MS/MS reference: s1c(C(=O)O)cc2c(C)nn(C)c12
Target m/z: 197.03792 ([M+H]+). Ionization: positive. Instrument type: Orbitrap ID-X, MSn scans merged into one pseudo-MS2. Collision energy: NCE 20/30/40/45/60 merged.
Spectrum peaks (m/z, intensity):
LARGE (> 30 %)	197.03790 [C8H9N2O2S+]
MEDIUM (5–30 %)	65.03842 68.04928 70.99483 80.04933 92.04935 109.01057 112.02152 136.02153 [C7H6NS+] 156.01137 168.01147 180.01147 [C8H6NO2S+]
SMALL (≤ 5 %)	68.97918 85.01050 97.01055 110.00581 119.06034 137.01673 [C6H5N2S+] 151.03251 [C7H7N2S+] 153.04812 [C7H9N2S+]
